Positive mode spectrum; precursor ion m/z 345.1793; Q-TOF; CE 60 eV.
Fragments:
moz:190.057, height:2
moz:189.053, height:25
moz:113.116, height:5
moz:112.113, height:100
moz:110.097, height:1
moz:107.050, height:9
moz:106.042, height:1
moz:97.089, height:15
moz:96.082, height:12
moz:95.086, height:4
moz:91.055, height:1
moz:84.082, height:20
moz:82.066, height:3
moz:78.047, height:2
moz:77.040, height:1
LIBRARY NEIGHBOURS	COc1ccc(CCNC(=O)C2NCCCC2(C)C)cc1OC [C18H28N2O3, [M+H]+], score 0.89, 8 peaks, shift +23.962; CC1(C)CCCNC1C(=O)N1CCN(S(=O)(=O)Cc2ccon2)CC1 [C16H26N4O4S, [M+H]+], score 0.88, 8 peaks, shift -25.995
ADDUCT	[M+H]+
NEUTRAL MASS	344.1712
CANDIDATE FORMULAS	C10H23F3N8S (+0.5 ppm), C17H23F3N2O2 (+2.5 ppm), C23H21FN2 (+9.1 ppm), C16H31ClF2OS (-9.3 ppm), C15H22F6N2 (+9.6 ppm); 51 CHNOPSFCl formulas within 10 ppm
FORMULA	C17H23F3N2O2
FRAGMENTS	189.053 C9H8F3O+, 112.113 C7H14N+, 97.089 C6H11N+, 96.082 C6H10N+, 84.082 C5H10N+
RDBE	6
GROUPS	amide; secondary amine; benzene ring; piperidine; trifluoromethyl
SMILES	CC1(C)CCCNC1C(=O)NCc1ccc(OCC(F)(F)F)cc1
